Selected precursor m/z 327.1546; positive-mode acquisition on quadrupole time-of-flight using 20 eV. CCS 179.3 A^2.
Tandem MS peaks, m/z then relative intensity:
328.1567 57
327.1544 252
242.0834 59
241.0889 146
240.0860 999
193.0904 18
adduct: [M+H]+
formula: C16H23FN2O2S
fragments: 240.0860 C12H15FNOS+
neutral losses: C4H9NO (morpholine) to 240.0860
smiles: C1CN(CCN(C)C(=O)c2ccc(F)c(CSC)c2)CCO1
